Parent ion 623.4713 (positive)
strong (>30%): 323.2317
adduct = [2M+Na]+
neutral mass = 300.2413
formula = C16H32N2O3
fragments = 323.2317 C16H32N2NaO3+
instrument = Bruker timsTOF Pro 2
collision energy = 60 eV
ccs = 257.2
